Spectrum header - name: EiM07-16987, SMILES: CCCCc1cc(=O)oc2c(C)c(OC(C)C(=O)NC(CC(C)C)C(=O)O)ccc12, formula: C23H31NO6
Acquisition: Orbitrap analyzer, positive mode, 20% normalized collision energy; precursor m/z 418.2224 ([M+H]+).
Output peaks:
259.1326 = 1.00, 86.0962 = 0.83, 418.2221 = 0.54, 372.2167 = 0.47, 112.1119 = 0.33, 233.1171 = 0.24, 158.1173 = 0.08, 132.1018 = 0.08, 287.1281 = 0.03
